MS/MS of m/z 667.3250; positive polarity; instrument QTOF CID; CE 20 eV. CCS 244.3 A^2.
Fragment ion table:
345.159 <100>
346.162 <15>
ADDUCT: [2M+Na]+
NEUTRAL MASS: 322.1681
FORMULA: C20H22N2O2
PRECURSOR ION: C40H44N4NaO4+
